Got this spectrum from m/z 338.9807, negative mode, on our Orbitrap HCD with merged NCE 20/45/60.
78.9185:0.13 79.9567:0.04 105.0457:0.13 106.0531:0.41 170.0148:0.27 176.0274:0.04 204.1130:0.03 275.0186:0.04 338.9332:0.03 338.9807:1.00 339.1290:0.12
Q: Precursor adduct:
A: [M-H]-
Q: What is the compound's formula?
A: C13H13BrN2O2S
Q: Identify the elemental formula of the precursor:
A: C13H12BrN2O2S-
Q: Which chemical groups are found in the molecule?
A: sulfonamide, benzene ring, pyridine, aryl bromide
Q: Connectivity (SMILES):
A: Cc1ccc(NS(=O)(=O)Cc2ccc(Br)cc2)nc1
